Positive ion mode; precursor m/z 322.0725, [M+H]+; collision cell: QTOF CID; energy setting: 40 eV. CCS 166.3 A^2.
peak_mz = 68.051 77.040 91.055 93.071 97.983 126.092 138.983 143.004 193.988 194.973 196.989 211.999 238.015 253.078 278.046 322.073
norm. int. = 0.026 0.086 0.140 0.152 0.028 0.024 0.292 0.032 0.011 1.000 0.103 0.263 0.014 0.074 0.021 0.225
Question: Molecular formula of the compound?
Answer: C13H14F3NO3S
Question: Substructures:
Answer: amide, alcohol, thioether, piperidine, pyrrolidine, furan, trifluoromethyl
Question: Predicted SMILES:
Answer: O=C(c1ccc(SC(F)(F)F)o1)N1C2CCC1CC(O)C2
